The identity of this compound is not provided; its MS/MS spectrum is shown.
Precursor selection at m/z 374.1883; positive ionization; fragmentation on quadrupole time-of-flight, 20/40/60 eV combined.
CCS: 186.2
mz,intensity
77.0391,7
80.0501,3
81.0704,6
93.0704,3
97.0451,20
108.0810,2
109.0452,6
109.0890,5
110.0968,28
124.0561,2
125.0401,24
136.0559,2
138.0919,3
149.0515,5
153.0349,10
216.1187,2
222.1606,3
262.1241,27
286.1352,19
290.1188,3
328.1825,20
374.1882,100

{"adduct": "[M+H]+", "formula": "C20H24FN3O3", "smiles": "c1(C(C(=O)O)N2CC3CCCC3(c3nc(C(C)C)no3)C2)ccccc1F"}
